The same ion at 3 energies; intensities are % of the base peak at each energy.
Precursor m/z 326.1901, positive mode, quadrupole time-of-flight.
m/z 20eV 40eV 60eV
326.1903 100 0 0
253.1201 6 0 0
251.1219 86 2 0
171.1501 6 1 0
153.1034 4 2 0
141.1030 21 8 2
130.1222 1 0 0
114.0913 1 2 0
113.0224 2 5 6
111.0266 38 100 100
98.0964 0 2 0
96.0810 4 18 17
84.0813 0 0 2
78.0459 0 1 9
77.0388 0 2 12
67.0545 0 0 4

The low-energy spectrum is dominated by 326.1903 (C16H28N3O2S+), the high-energy spectrum by 111.0266 (C6H7S+).
1. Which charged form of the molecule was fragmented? [M+H]+
2. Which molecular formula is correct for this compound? C16H27N3O2S
3. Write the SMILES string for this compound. Cc1ccc(CNC(=O)CN2CCC(N(C)CCO)C2C)s1
